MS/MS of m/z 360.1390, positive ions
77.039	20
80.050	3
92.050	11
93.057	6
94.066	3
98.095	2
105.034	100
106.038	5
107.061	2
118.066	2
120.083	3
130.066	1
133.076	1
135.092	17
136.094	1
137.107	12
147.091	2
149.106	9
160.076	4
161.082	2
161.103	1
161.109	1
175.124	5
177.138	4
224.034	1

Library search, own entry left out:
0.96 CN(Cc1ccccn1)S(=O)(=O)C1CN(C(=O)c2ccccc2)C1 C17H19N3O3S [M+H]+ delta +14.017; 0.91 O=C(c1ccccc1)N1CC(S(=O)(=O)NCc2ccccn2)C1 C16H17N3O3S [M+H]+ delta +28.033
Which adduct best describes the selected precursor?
[M+H]+
Exact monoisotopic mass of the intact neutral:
359.1304
Candidate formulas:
C17H26ClNO3S (-1.3 ppm), C18H21N3O3S (+3.8 ppm), C13H22ClN7OS (+6.2 ppm), C11H15F6N7 (+6.7 ppm), C12H26NO9P (-7.8 ppm); 76 CHNOPSFCl formulas within 10 ppm
Formula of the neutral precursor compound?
C18H21N3O3S
MS2 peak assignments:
160.076 C10H10NO+; 137.107 C8H13N2+; 135.092 C8H11N2+; 105.034 C7H5O+; 93.057 C6H7N+; 92.050 C6H6N+; 80.050 C5H6N+; 77.039 C6H5+
Rings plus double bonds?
10
Structure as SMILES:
CCN(Cc1ccccn1)S(=O)(=O)C1CN(C(=O)c2ccccc2)C1
Putative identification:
1-benzoyl-N-ethyl-N-[(pyridin-2-yl)methyl]azetidine-3-sulfonamide
MS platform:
Bruker timsTOF Pro 2
Which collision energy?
40 eV
CCS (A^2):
177.1
